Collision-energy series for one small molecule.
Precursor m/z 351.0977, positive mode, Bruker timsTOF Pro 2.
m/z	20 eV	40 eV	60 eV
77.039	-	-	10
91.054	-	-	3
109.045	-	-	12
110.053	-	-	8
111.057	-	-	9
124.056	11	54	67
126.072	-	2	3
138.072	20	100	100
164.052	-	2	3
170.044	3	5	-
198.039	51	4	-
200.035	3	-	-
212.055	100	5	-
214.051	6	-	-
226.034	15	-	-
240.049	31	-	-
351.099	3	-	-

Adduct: [M+H]+
Which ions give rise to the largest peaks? 240.049 C11H11FNO2S+, 226.034 C10H9FNO2S+, 138.072 C8H9FN+, 124.056 C7H7FN+, 109.045 C7H6F+
Which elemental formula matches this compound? C17H16F2N2O2S
Structure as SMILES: Cc1ccc(NC(=O)CSCC(=O)Nc2ccccc2F)cc1F
